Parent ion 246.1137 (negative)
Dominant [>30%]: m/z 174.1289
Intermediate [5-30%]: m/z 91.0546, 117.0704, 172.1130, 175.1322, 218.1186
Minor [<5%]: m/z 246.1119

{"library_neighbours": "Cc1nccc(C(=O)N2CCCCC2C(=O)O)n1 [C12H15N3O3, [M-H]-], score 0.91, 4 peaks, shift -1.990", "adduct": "[M-H]-", "candidate_formulas": "C14H17NO3 (+0.5 ppm), C9H18ClN5O (+4.0 ppm), C11H18FNO4 (-4.1 ppm), C9H17F4NO2 (+5.8 ppm), C12H14FN5 (-9.5 ppm); 9 CHNOPSFCl formulas within 10 ppm", "formula": "C14H17NO3", "smiles": "C1CC(Cc2ccccc2)CCN1C(=O)C(=O)O", "name": "2-(4-benzylpiperidin-1-yl)-2-oxoacetic acid", "instrument": "Bruker timsTOF Pro 2", "collision_energy": "20 eV", "ccs": "252.5"}
